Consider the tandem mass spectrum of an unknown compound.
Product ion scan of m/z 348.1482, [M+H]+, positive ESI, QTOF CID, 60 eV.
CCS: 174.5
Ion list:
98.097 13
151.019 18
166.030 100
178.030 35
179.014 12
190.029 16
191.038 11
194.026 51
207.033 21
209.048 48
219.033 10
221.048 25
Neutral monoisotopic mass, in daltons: 347.1401. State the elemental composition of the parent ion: C18H23ClN3O2+. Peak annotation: 221.048 C11H10ClN2O+; 209.048 C10H10ClN2O+; 207.033 C10H8ClN2O+; 166.030 C11H4NO+; 98.097 C6H12N+. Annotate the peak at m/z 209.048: C10H10ClN2O+. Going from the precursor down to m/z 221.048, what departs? C7H13NO. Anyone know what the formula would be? C18H22ClN3O2. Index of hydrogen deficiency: 9. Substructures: amide; methoxy; aniline nitrogen; benzene ring; pyridine; piperidine; aryl chloride. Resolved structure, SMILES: C1CCN(c2c(Cl)cnc3ccc(OC)cc23)CC1CNC(C)=O.
